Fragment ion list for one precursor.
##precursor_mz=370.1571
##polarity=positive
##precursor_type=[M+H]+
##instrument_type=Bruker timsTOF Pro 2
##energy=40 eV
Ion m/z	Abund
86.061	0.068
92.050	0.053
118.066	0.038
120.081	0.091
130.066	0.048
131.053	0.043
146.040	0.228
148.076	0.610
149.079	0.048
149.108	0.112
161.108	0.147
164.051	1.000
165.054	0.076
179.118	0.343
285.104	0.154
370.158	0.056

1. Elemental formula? C20H20FN3O3
2. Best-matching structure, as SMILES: CN(C(=O)C1CC(=O)Nc2cc(F)ccc21)C1CCOC1c1cccnc1
